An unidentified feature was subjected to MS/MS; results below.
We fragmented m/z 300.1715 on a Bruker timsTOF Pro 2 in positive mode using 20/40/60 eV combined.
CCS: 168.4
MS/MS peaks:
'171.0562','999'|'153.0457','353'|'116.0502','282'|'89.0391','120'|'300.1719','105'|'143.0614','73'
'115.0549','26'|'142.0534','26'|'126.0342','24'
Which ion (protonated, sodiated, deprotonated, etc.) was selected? [M+H]+. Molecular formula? C17H21N3O2. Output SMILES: CCC1CN(C(=O)c2ccccc2-c2cn[nH]c2)CCCO1.
